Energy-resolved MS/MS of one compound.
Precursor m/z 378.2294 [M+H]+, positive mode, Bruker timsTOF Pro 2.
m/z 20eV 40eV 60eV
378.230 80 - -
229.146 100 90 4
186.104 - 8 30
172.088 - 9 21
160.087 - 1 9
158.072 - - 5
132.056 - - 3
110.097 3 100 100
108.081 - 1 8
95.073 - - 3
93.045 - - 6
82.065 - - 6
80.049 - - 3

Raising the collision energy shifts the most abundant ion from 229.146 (C13H17N4+) to 110.097 (C7H12N+).
- What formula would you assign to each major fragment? 229.146 C13H17N4+; 186.104 C11H12N3+; 172.088 C10H10N3+; 110.097 C7H12N+
- Which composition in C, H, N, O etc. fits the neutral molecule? C22H27N5O
- Enter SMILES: Cc1cc(C)cc(NC(=O)C(C)N2CCC(c3nnc4ccccn34)CC2)c1
